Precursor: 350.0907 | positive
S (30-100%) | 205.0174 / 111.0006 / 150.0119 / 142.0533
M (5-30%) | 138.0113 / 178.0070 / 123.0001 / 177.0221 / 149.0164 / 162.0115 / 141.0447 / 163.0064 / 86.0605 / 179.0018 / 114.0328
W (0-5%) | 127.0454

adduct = [M+H]+
neutral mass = 349.0829
candidate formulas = C16H16ClN3O4 (+1.4 ppm), C13H18F2N3O2PS (+2.5 ppm), C10H8F5N9 (+3.3 ppm), C10H21Cl2N3O6 (+7.7 ppm); 97 CHNOPSFCl formulas within 10 ppm
formula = C16H16ClN3O4
fragments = 205.0174 C10H6ClN2O+, 177.0221 C9H6ClN2+, 162.0115 C9H5ClN+, 142.0533 C9H6N2+, 111.0006 C6H4Cl+
smiles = O=C(O)CC1CN(C(=O)c2cnn(-c3cccc(Cl)c3)c2)CCO1
instrument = Bruker timsTOF Pro 2
collision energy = 60 eV
ccs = 179.4
